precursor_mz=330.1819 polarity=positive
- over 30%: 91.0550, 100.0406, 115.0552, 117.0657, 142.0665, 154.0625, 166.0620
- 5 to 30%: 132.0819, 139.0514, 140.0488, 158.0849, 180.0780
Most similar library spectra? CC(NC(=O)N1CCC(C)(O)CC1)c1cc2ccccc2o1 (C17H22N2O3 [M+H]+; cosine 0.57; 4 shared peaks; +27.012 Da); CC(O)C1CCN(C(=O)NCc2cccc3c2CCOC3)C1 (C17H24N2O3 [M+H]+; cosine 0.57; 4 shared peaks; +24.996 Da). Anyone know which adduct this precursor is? [M+H]+. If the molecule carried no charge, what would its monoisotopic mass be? 329.1739. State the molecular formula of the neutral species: C18H23N3O3. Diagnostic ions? 91.0550 = benzyl/tropylium. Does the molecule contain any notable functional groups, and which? methoxy, benzene ring, morpholine, pyrimidine. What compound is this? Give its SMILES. COc1cc(OC)nc(N2CC(c3ccccc3C)OCC2C)n1. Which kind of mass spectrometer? Bruker timsTOF Pro 2. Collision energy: 60 eV. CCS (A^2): 170.5.
